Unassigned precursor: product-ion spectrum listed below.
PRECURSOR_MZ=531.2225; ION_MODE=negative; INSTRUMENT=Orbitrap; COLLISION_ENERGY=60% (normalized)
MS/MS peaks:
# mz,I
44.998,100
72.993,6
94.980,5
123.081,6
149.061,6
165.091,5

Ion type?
[M+HCOO]-
Formula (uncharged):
C27H34O8
What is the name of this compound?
Methyl 6-hydroxyangolensate
SMILES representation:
C=C1C2CCC3(C)C(c4ccoc4)OC(=O)CC13OC1CC(=O)C(C)(C)C(C(O)C(=O)OC)C12C
State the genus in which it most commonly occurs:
Khaya
